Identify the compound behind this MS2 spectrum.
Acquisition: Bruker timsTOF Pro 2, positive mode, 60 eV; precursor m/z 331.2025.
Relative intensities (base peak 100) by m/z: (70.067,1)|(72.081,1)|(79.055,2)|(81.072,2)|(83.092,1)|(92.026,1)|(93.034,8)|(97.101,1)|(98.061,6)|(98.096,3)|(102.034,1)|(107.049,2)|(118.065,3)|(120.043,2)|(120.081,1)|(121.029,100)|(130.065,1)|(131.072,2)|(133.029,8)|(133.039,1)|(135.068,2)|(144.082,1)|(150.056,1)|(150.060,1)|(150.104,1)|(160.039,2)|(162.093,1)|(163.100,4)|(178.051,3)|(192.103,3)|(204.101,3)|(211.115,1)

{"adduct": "[M+H]+", "precursor_ion": "C19H27N2O3+", "formula": "C19H26N2O3", "smiles": "O=C(COc1ccc(C(=O)N2CCCC2)cc1)NC1CCCCC1"}
